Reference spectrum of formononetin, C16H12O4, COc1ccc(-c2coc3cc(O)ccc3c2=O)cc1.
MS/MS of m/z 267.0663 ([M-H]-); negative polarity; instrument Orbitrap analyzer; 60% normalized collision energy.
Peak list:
m/z (Th) | Abund
----- | -----
91.0185 | 25
104.0264 | 4
132.0212 | 45
135.0083 | 21
153.0189 | 10
167.0497 | 7
180.0574 | 5
195.0443 | 71
196.0523 | 3
208.0521 | 10
223.0392 | 100
224.0470 | 13
251.0339 | 49
252.0417 | 21
